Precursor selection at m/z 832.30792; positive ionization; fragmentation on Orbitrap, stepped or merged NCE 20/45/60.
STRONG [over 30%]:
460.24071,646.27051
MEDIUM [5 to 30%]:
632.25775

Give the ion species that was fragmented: [M]+. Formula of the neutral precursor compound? C47H50N3O7S2+. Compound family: Benzenoids / Benzene and substituted derivatives. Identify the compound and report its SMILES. CCOc1ccc(Nc2ccc(C(=C3C=CC(=[N+](CC)Cc4cccc(S(=O)(=O)O)c4)C=C3C)c3ccc(N(CC)Cc4cccc(S(=O)(=O)O)c4)cc3C)cc2)cc1.
